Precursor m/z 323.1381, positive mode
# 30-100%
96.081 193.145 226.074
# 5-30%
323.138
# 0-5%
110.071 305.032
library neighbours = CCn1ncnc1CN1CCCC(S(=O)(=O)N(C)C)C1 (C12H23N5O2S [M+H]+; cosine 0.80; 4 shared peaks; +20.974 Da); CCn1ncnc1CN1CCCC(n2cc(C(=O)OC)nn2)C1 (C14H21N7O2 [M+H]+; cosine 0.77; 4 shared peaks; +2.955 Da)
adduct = [M+H]+
neutral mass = 322.1309
candidate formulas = C14H19ClN6O (-0.2 ppm), C13H19N6O2P (+0.4 ppm), C14H27ClN2S2 (+1.3 ppm), C9H16F2N8O3 (-1.6 ppm), C11H20ClFN6O2 (-3.7 ppm); 25 CHNOPSFCl formulas within 5 ppm
formula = C14H19ClN6O
fragments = 226.074 C10H13ClN3O+; 193.145 C10H17N4+; 96.081 C6H10N+
smiles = Cc1nnc(CN2CCC(Oc3ncc(Cl)cn3)CC2)n1C
instrument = Orbitrap ID-X
collision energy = NCE 20%
